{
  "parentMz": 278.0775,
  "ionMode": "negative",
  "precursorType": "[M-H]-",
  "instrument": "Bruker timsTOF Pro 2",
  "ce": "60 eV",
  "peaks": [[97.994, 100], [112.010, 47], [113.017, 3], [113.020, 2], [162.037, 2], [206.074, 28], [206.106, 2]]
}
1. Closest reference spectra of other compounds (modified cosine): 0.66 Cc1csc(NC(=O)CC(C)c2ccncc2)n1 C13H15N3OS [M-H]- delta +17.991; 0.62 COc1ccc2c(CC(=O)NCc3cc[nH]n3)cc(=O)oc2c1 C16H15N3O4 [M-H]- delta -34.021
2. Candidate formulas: C13H14FN3OS (+2.2 ppm), C8H9F4N7 (-2.8 ppm), C11H16F2NO3P (+4.3 ppm), C10H12F3N3O3 (+6.1 ppm), C5H13ClF3N7O (+9.2 ppm); 32 CHNOPSFCl formulas within 10 ppm
3. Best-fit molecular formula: C13H14FN3OS
4. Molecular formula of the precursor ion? C13H13FN3OS-
5. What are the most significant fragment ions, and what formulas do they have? 112.010 C4H4N2S-, 97.994 C3H2N2S-
6. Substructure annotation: amide, aniline nitrogen, benzene ring, thiazole, aryl fluoride
7. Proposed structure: Cc1csc(NC(=O)CN(C)c2ccc(F)cc2)n1
